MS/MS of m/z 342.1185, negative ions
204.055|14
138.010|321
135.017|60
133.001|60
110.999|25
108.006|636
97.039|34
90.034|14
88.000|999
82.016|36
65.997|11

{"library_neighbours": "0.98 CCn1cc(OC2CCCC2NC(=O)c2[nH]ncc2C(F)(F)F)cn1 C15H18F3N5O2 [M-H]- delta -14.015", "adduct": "[M-H]-", "formula": "C14H16F3N5O2", "fragments": "138.010 C5HFN3O-; 135.017 C4H2F3N2-; 133.001 C4F3N2-; 97.039 C4H5N2O-", "smiles": "Cn1cc(OC2CCCC2NC(=O)c2[nH]ncc2C(F)(F)F)cn1", "instrument": "Bruker timsTOF Pro 2", "collision_energy": "60 eV", "ccs": "172.3"}
